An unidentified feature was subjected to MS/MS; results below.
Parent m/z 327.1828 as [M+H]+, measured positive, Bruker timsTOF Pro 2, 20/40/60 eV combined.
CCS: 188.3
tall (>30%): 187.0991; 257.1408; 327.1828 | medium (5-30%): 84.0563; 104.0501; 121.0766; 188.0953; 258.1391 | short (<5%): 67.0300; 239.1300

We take [M+H]+, so the intact neutral weighs 327.1828 - 1.0073 = 326.1755 Da.
10 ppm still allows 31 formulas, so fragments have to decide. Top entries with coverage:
C11H22N10S +1.7 ppm, 70%
C9H24FN8O2P +3.5 ppm, 82%
C18H22N4O2 +3.8 ppm, 96%
C11H19FN10O +8.6 ppm, 96%
Tie-break: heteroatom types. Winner C18H22N4O2 (+3.8 ppm, RDBE 10); runner-up C11H19FN10O needs more element kinds.
Product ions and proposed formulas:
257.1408 C14H17N4O+, loss of C4H6O
187.0991 C10H11N4+, loss of C8H12O2
Solution: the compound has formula C18H22N4O2 and SMILES CCCC(=O)Nc1cc(NC(=O)CCC)nc(-c2ccccc2)n1.
Be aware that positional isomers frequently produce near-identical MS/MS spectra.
